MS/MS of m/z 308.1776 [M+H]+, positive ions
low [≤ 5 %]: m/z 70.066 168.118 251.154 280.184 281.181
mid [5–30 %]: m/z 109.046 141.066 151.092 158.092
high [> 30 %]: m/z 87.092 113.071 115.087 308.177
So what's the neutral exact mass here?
307.1696
Neutral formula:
C16H22FN3O2
Major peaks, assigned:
158.092 C6H12N3O2+; 141.066 C6H9N2O2+; 115.087 C5H11N2O+; 113.071 C5H9N2O+; 87.092 C4H11N2+
Determine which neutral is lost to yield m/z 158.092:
C10H11F
Connectivity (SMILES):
CC1CN(C(=O)NCC(C)(C)c2cccc(F)c2)CC(=O)N1
MS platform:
Bruker timsTOF Pro 2
Collision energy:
20 eV
CCS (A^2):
171.4
